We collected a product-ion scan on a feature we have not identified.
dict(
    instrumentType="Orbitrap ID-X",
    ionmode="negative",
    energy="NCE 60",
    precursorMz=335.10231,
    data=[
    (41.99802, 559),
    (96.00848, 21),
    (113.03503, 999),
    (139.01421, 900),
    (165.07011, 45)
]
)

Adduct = [M-H]-
Neutral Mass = 336.1110
Precursor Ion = C19H15N2O4-
Fragments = 165.07011 C13H9-, 139.01421 C5H3N2O3-, 113.03503 C4H5N2O2-, 41.99802 CNO-
Diagnostic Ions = 41.99802 = cyanate
Formula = C19H16N2O4
Groups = carboxylic acid, nitrile, carbamate, benzene ring
Smiles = N#CCC(NC(=O)OCC1c2ccccc2-c2ccccc21)C(=O)O
